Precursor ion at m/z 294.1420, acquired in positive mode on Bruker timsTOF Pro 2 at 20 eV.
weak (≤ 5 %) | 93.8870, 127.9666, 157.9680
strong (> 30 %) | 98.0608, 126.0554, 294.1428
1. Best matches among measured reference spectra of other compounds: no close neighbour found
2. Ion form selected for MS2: [M+H]+
3. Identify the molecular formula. C12H18F3N3O2
4. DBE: 4
5. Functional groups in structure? amide, lactam, primary amine, piperidine, trifluoromethyl
6. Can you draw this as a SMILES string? NC1CCC(C(F)(F)F)N(C(=O)CN2CCCC2=O)C1
7. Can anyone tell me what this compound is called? 1-{2-[5-amino-2-(trifluoromethyl)piperidin-1-yl]-2-oxoethyl}pyrrolidin-2-one
